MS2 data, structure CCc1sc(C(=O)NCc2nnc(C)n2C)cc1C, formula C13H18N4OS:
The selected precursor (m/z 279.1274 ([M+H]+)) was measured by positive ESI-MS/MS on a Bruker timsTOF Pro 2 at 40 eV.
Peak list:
above 30% of base peak: 153.0374 [C8H9OS+] | 5-30%: 91.0544 / 110.0188 [C6H6S+] / 138.0137 / 155.0330 | below 5%: 92.0619 / 97.0108 [C5H5S+] / 98.0717 [C4H8N3+] / 110.0713 [C5H8N3+] / 125.0422 [C7H9S+]
CCS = 170.4
